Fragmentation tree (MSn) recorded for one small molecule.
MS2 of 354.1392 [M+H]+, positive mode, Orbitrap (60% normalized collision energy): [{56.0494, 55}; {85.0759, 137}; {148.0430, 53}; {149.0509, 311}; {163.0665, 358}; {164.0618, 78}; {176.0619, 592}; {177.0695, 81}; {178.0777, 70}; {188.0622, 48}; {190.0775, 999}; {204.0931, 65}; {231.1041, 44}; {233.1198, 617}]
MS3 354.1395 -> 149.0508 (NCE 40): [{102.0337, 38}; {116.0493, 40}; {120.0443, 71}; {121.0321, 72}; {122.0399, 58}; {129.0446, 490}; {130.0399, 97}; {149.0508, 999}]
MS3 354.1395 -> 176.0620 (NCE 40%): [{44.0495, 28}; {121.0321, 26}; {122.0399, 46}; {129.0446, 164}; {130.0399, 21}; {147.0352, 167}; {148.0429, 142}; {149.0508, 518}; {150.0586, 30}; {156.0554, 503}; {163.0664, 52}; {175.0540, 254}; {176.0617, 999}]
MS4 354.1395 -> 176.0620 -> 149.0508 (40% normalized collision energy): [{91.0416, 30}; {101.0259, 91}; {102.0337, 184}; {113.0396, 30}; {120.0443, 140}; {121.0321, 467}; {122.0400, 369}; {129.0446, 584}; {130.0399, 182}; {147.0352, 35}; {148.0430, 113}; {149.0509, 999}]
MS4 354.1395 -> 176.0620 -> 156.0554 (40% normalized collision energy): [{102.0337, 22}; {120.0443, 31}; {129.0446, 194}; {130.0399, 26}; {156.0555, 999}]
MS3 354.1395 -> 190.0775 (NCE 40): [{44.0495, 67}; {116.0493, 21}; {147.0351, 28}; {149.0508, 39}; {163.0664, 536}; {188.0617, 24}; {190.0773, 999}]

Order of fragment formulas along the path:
C15H21FN5O2S+ -(C7H15N3O2S)-> C8H6FN2+
C15H21FN5O2S+ -(C6H14N2O2S)-> C9H7FN3+ -(CHN)-> C8H6FN2+
C15H21FN5O2S+ -(C6H14N2O2S)-> C9H7FN3+ -(FH)-> C9H6N3+
C15H21FN5O2S+ -(C5H12N2O2S)-> C10H9FN3+
Q: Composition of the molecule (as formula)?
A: C15H20FN5O2S
Q: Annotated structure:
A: CC(C)NS(=O)(=O)N1CCN(c2ncnc3c(F)cccc23)CC1
